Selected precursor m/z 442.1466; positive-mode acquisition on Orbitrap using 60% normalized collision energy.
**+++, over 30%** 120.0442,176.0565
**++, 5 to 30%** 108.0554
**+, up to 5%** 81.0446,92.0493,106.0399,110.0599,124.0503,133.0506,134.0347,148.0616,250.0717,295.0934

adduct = [M+H]+
formula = C19H19N7O6
smiles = Nc1nc(=O)c2nc(CNc3ccc(C(=O)NC(CCC(=O)O)C(=O)O)cc3)cnc2[nH]1
name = 2-((4-((2-Amino-4-Oxo-1H-Pteridin-6-Yl)Methylamino)Benzoyl)Amino)Pentanedioic Acid
reported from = Arabidopsis thaliana, Angelica sinensis, Phaseolus vulgaris and others
